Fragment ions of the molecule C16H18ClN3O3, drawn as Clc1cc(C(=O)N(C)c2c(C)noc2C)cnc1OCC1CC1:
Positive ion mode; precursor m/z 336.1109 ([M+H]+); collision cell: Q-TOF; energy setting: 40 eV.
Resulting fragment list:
198.019	100
170.024	29
169.017	57	C7H6ClN2O+
155.985	76	C6H3ClNO2+
86.060	25
Ion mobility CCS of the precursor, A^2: 175.6
